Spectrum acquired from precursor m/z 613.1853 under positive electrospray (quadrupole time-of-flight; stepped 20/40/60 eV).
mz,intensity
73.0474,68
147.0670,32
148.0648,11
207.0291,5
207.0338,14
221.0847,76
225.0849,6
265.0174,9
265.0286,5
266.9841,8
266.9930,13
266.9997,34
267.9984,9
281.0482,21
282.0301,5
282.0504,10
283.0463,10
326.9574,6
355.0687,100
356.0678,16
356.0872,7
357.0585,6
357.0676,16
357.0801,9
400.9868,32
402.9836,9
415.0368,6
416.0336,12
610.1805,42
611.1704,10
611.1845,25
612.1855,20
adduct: [2M+Na]+
neutral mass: 295.0975
formula: C15H18ClNO3
smiles: CC(=O)OCC1CCC(=O)N(C)C1c1cccc(Cl)c1
